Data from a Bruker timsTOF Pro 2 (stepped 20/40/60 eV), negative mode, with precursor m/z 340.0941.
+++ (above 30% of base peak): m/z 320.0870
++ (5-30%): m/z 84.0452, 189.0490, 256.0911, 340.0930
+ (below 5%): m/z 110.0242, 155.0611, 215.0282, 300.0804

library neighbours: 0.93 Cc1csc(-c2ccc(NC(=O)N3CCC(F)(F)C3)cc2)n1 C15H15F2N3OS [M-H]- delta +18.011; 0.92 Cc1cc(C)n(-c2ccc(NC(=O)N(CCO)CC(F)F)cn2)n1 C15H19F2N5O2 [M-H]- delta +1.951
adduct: [M-H]-
neutral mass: 341.1010
formula: C15H17F2N3O2S
precursor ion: C15H16F2N3O2S-
neutral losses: FH (hydrogen fluoride) to 320.0870
smiles: c1(NC(=O)N(CCO)CC(F)F)cccnc1-c1ccc(C)s1
